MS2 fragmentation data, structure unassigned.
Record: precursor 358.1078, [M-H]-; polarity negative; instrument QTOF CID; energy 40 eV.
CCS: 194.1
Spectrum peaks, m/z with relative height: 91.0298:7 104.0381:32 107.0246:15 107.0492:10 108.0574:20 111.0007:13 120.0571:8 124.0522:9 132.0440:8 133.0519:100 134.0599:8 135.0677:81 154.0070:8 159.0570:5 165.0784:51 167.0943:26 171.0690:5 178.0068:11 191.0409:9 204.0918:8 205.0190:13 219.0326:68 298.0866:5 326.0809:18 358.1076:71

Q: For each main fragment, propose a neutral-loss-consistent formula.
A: 219.0326 C11H8ClN2O-, 165.0784 C7H9N4O-, 135.0677 C6H7N4-, 133.0519 C6H5N4-, 104.0381 C6H4N2-
Q: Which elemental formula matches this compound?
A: C17H18ClN5O2
Q: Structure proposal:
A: COC1CN(Cc2coc(-c3ccc(Cl)cc3)n2)CC1c1c[nH]nn1
